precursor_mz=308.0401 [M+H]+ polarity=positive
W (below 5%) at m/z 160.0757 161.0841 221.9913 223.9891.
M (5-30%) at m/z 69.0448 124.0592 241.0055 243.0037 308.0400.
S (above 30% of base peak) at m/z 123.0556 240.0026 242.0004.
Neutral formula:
C13H14BrN3O
Top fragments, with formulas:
240.0026 C10H11BrNO+; 123.0556 C6H7N2O+; 69.0448 C3H5N2+
Notes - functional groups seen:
amide; benzene ring; pyrazole; aryl bromide
Structure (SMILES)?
Cc1cc(Br)ccc1NC(=O)CCn1cccn1
Which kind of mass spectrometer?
Bruker timsTOF Pro 2
Which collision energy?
20 eV
Collision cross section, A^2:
163.8
